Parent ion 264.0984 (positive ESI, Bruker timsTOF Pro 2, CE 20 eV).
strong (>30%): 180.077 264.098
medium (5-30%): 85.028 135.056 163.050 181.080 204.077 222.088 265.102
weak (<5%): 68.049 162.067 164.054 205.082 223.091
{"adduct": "[M+H]+", "formula": "C12H13N3O4", "name": "2-cyclopropyl-6-oxo-N-[(3S)-5-oxooxolan-3-yl]-1,6-dihydropyrimidine-4-carboxamide", "smiles": "[nH]1c(C2CC2)nc(C(=O)NC2COC(=O)C2)cc1=O"}
